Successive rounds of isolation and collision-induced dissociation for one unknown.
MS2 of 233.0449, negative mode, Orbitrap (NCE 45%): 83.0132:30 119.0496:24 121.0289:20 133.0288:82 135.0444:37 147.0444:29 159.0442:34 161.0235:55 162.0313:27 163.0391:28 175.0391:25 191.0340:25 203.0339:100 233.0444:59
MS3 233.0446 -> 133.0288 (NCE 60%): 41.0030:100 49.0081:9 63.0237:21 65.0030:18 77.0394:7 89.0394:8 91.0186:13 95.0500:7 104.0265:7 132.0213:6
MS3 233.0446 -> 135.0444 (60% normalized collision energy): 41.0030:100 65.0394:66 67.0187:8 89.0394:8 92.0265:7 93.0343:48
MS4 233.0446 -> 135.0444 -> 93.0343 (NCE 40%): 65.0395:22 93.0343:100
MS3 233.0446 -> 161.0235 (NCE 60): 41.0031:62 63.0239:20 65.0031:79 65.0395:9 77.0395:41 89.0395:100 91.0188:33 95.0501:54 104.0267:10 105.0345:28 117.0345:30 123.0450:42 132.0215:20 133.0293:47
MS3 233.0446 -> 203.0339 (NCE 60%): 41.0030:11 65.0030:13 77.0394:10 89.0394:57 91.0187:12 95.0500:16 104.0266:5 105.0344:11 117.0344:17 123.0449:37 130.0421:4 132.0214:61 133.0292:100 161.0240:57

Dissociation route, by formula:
C12H9O5- -(C4H4O3)-> C8H5O2-
C12H9O5- -(C4H2O3)-> C8H7O2- -(C2H2O)-> C6H5O-
C12H9O5- -(C3H4O2)-> C9H5O3-
C12H9O5- -(CH2O)-> C11H7O4-
Question: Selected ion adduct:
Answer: [M-H]-
Question: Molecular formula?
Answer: C12H10O5
Question: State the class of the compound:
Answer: Phenylpropanoids and polyketides > Coumarins and derivatives > Hydroxycoumarins
Question: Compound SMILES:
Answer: CC(=O)c1cc2c(CO)cc(O)cc2oc1=O
Question: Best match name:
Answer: Armillarisin A
